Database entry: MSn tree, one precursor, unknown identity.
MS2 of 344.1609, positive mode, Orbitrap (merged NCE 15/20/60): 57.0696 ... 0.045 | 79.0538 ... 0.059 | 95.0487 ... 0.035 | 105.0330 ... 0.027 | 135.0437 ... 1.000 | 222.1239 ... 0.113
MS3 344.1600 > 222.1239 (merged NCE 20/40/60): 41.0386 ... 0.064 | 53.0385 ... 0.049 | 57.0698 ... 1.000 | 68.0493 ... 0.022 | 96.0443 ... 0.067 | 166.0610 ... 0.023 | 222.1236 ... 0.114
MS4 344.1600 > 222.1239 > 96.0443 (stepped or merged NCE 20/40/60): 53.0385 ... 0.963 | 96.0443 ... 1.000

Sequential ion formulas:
C18H22N3O4+ -(C7H6O2)-> C11H16N3O2+ -(C6H10N2O)-> C5H6NO+
In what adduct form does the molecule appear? [M+H]+
Proposed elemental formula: C18H21N3O4
Connectivity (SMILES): O1COc2cc(CN3CC(c4nc(C(C)(C)C)no4)CC3=O)ccc21
